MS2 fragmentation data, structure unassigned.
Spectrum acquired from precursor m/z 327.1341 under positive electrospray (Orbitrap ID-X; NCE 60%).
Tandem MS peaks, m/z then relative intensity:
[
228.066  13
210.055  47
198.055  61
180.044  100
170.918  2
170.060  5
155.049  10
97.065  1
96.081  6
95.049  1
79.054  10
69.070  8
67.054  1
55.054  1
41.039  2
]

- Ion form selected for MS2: [M+H]+
- Predicted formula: C18H18N2O4
- What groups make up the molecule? amide, imide, benzene ring
- Structural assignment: O=C(CCCCCN1C(=O)c2cccc3cccc(c23)C1=O)NO
- Any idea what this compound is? scriptaid
